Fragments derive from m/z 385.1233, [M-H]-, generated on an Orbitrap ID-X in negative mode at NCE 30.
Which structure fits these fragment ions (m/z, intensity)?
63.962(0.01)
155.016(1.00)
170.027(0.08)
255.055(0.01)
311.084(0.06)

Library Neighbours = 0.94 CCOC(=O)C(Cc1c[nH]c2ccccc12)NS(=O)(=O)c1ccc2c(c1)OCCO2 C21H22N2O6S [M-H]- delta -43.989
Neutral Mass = 386.1300
Formula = C20H22N2O4S
Smiles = C(C)OC(=O)C(Cc1c[nH]c2ccccc12)NS(=O)(=O)c1ccc(C)cc1
